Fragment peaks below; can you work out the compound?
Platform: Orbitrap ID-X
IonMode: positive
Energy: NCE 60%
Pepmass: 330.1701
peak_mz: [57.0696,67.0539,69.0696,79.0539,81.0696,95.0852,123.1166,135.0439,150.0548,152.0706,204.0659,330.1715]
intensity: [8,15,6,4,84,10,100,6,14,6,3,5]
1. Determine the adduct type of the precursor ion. [M+H]+
2. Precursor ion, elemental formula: C19H24NO4+
3. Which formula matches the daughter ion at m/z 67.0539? C5H7+
4. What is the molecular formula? C19H23NO4
5. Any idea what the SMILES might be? CC12CCC(C(=O)Nc3ccc4c(c3)OCCO4)(CC1=O)C2(C)C
6. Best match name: N-(2,3-DIHYDRO-1,4-BENZODIOXIN-6-YL)-4,7,7-TRIMETHYL-3-OXOBICYCLO[2.2.1]HEPTANE-1-CARBOXAMIDE
